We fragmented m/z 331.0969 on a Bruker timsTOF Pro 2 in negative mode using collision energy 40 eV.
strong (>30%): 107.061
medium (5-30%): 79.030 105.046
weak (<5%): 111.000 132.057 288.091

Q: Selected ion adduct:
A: [M-H]-
Q: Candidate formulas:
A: C16H17ClN4O2 (+0.5 ppm), C11H22F2N2O3S2 (+0.6 ppm), C19H15F3O2 (+5.3 ppm); 81 CHNOPSFCl formulas within 10 ppm
Q: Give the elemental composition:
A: C16H17ClN4O2
Q: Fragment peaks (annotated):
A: 288.091 C15H15ClN3O-; 111.000 C6H4Cl-; 107.061 C6H7N2-; 105.046 C6H5N2-; 79.030 C4H3N2-
Q: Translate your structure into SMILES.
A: CC(NC(=O)c1cnn2c1CCC2)(C(N)=O)c1cccc(Cl)c1
